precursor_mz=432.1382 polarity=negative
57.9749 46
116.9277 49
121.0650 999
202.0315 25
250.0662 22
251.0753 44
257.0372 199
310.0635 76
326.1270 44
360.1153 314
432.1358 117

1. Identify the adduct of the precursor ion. [M-H]-
2. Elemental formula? C24H23N3O3S
3. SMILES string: Cc1ccc(C)c(OC(C)C(=O)Nc2ccc(-c3csc4nc(C)cc(=O)n34)cc2)c1
4. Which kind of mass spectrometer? Orbitrap ID-X
5. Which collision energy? stepped or merged NCE 20/30/60
